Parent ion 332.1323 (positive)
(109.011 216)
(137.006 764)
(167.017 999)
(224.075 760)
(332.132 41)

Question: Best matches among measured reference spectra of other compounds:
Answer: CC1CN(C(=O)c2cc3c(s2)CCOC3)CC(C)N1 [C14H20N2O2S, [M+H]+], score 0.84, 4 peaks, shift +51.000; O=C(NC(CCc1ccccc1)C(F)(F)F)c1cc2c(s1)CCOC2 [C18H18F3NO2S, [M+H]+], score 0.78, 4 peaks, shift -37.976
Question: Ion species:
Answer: [M+H]+
Question: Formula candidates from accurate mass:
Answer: C18H21NO3S (+2.4 ppm), C13H22ClN5OS (+5.0 ppm), C11H24ClFN3O3P (+6.8 ppm), C12H21ClF3N3O2 (-7.3 ppm), C16H20F3NOS (+9.8 ppm); 54 CHNOPSFCl formulas within 10 ppm
Question: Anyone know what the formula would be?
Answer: C18H21NO3S
Question: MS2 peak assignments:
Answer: 224.075 C11H14NO2S+, 167.017 C8H7O2S+, 137.006 C7H5OS+, 109.011 C6H5S+
Question: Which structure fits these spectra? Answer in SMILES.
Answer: Cc1cccc(OC(C)CNC(=O)c2cc3c(s2)CCOC3)c1
Question: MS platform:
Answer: Bruker timsTOF Pro 2
Question: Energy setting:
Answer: 20/40/60 eV combined
Question: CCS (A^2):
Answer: 185.6
